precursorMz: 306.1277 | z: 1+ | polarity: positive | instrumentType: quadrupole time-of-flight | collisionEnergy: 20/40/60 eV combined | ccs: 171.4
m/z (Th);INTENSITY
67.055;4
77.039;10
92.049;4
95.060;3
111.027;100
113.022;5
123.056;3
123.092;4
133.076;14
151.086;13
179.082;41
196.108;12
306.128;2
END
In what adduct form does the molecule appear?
[M+H]+
Uncharged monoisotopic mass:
305.1198
Proposed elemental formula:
C15H19N3O2S
What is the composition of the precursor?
C15H20N3O2S+
Assign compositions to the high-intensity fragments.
179.082 C9H11N2O2+, 133.076 C8H9N2+, 111.027 C6H7S+
Best-matching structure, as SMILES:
CC(NC(=O)c1cn(C)nc1C1CCOC1)c1cccs1
